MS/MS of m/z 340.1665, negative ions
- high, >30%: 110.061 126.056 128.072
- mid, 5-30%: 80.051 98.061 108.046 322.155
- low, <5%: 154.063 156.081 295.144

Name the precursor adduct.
[M-H]-
Which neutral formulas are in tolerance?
C19H23N3O3 (-0.5 ppm), C15H27F3NO2P (+1.8 ppm), C12H23N9OS (-2.5 ppm); 42 CHNOPSFCl formulas within 10 ppm
Q: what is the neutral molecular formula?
C19H23N3O3
What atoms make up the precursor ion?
C19H22N3O3-
Major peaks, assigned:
322.155 C19H20N3O2-; 156.081 C11H10N-; 128.072 C6H10NO2-; 126.056 C6H8NO2-; 110.061 C6H8NO-; 108.046 C6H6NO-; 98.061 C5H8NO-; 80.051 C5H6N-
Resolved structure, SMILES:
Cn1c(C(=O)NCC2(C(N)=O)CCOCC2)ccc1-c1ccccc1
Which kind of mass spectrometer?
Bruker timsTOF Pro 2
Collision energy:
40 eV
CCS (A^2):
190.1
